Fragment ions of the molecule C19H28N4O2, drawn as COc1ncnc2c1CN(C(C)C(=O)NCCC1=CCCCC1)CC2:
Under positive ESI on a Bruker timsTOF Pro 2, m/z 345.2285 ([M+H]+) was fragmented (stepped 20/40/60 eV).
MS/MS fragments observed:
**>30%** 192.114 345.230
**5-30%** 137.071 149.072 85.040 193.122 96.080
**<5%** 150.090 173.108 209.166
